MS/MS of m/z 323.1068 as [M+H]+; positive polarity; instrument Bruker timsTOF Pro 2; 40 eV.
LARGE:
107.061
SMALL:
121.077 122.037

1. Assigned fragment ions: 121.077 C7H9N2+, 107.061 C6H7N2+
2. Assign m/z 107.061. C6H7N2+
3. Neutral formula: C15H18N2O4S
4. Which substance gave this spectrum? N-ethyl-2,3-dimethoxy-N-(pyridin-3-yl)benzene-1-sulfonamide
5. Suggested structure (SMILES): c1ccc(OC)c(OC)c1S(=O)(=O)N(CC)c1cccnc1
